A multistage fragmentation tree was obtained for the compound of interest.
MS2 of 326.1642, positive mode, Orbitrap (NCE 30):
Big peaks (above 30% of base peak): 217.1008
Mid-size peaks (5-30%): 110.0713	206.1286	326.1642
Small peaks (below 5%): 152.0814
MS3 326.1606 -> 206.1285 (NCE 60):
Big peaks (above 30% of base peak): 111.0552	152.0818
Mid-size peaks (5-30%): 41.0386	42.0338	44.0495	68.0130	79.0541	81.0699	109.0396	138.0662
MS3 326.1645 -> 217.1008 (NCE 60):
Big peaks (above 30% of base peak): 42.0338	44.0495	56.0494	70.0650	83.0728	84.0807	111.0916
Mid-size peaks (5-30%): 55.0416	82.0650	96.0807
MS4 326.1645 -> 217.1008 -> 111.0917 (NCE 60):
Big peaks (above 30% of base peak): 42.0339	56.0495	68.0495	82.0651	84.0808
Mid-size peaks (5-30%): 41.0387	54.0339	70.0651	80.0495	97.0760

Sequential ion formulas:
C14H24N5O2S+ -(C5H7N3)-> C9H17N2O2S+ -(C3H6O2S)-> C6H11N2+
Adduct: [M+H]+
Formula: C14H23N5O2S
Name: N-[1-({5H,6H,7H-pyrrolo[2,1-c][1,2,4]triazol-3-yl}methyl)piperidin-3-yl]cyclopropanesulfonamide
Smiles: O=S(=O)(NC1CCCN(Cc2nnc3n2CCC3)C1)C1CC1
